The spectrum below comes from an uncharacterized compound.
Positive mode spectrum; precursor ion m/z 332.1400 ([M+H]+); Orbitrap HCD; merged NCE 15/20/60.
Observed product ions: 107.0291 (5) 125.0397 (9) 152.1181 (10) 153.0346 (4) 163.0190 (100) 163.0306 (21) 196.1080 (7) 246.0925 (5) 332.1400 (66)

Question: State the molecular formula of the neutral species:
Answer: C17H18FN3O3
Question: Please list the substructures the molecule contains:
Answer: amide, urea, benzene ring, piperidine, furan, aryl fluoride
Question: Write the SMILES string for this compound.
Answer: O=C(c1ccc(F)c2occc12)N1CCCC(N2CCNC2=O)C1
